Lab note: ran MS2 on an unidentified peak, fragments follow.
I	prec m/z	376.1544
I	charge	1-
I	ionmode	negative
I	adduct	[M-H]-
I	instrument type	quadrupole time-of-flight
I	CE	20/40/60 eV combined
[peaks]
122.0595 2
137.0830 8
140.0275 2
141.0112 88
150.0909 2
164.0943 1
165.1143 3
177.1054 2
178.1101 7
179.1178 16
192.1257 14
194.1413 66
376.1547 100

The [M-H]- assignment implies a neutral mass of 376.1544 + 1.0073 = 377.1617 Da.
formula_candidates=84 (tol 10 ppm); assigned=C18H24ClN5O2; error=-0.5 ppm; rdbe=9
Observed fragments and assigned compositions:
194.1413 C9H16N5-, loss of C9H7ClO2
192.1257 C9H14N5-, loss of C9H9ClO2
178.1101 C8H12N5-, loss of C10H11ClO2
141.0112 C7H6ClO-, loss of C11H17N5O
137.0830 C6H9N4-, loss of C12H14ClNO2
Taken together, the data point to Cc1cc(Cl)ccc1OCC(=O)N1CCC(c2nc(N(C)C)n[nH]2)CC1 (C18H24ClN5O2).
